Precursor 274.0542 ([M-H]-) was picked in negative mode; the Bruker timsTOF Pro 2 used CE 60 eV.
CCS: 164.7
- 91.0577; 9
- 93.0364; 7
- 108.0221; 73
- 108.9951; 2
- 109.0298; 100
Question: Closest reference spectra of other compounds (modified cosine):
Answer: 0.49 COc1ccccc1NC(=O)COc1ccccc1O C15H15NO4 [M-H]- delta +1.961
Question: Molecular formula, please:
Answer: C14H13NO3S
Question: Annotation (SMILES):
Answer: O=C(NCc1cccs1)C1COc2ccccc2O1
